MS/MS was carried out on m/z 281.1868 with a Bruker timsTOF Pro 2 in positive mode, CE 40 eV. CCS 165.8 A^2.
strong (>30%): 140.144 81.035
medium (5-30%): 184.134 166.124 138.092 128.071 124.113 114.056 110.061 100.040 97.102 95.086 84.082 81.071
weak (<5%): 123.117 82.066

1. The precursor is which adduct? [M+H]+
2. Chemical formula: C15H24N2O3
3. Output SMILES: CC(C)(C)C1CCN(C(=O)NCc2ccco2)CC1O
